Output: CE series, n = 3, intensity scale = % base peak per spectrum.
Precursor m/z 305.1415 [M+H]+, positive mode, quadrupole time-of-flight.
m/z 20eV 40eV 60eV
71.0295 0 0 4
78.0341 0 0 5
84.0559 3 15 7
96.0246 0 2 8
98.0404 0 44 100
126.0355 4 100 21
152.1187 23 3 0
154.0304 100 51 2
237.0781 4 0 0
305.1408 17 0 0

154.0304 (C7H5FNO2+) rules the low-energy spectrum, and 98.0404 (C5H5FN+) rules the high-energy one.
formula	C15H17FN4O2
smiles	O=C(Cn1cc(F)ccc1=O)Nc1ccnn1C1CCCC1
